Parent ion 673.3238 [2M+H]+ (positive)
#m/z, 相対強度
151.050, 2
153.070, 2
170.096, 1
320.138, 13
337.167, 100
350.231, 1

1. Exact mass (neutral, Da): 336.1586
2. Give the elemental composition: C19H20N4O2
3. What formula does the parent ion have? C38H41N8O4+
4. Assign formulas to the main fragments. 337.167 C19H21N4O2+; 320.138 C19H18N3O2+
5. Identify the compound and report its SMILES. NCC(NC(=O)c1cc2n(n1)CCCO2)c1ccc2ccccc2c1
6. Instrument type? Bruker timsTOF Pro 2
7. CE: 20 eV
8. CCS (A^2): 267.9
